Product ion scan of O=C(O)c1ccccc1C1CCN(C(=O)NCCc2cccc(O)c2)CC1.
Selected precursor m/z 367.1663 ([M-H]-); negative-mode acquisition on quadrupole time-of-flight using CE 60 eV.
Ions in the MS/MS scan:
mz: 107.0493 y: 1000; mz: 119.0494 y: 130; mz: 79.0543 y: 76;
mz: 162.0554 y: 68; mz: 158.0967 y: 57; mz: 106.0424 y: 56;
mz: 136.0781 y: 20
Ion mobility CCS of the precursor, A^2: 195.1
